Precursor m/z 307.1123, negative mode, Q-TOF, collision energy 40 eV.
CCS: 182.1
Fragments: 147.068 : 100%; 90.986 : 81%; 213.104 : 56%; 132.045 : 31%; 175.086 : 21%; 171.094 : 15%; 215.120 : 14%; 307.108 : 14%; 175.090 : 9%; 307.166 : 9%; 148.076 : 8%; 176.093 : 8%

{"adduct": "[M-H]-", "formula": "C15H20N2O3S", "smiles": "N1(Cc2cccc(NC(C)=O)c2)CC2CCS(=O)(=O)C2C1"}
